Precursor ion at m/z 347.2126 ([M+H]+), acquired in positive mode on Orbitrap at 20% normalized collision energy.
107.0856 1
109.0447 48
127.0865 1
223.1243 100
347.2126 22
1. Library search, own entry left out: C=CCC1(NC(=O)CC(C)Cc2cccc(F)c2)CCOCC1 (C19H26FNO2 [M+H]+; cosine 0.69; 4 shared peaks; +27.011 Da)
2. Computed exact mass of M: 346.2057
3. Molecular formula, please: C20H27FN2O2
4. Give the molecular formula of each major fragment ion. 223.1243 C12H16FN2O+, 109.0447 C7H6F+
5. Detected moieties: amide, lactam, benzene ring, aryl fluoride
6. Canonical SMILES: O=C(CCC1CCCC1)NCC1CC(=O)N(Cc2ccc(F)cc2)C1
